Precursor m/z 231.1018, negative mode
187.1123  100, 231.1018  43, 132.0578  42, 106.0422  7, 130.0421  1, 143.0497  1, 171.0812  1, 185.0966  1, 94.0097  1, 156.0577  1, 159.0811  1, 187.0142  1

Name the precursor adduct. [M-H]-. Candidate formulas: C9H17ClN4O (-0.1 ppm), C8H17N4O2P (+0.7 ppm), C7H13FN6O2 (+2.9 ppm), C14H16O3 (-3.7 ppm); 6 CHNOPSFCl formulas within 5 ppm. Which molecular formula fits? C14H16O3. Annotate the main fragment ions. 187.1123 C13H15O-; 132.0578 C9H8O-; 106.0422 C7H6O-. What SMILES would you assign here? c1ccc2c(c1)C1(CC1C(=O)O)CC(C)(C)O2. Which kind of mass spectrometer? Orbitrap ID-X, MSn scans merged into one pseudo-MS2. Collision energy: stepped or merged NCE 20/30/40/60.
